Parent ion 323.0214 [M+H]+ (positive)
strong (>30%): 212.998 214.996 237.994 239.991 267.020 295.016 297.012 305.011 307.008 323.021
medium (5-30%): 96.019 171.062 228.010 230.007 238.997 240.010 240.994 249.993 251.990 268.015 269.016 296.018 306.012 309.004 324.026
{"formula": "C12H8Cl2N6O", "fragments": "305.011 C12H7Cl2N6+, 237.994 C10H6Cl2N3+, 212.998 C9H7Cl2N2+", "smiles": "O=C(Nc1cc(-c2cc(Cl)cc(Cl)c2)[nH]n1)c1c[nH]nn1", "instrument": "Bruker timsTOF Pro 2", "collision_energy": "20 eV", "ccs": "177.6"}
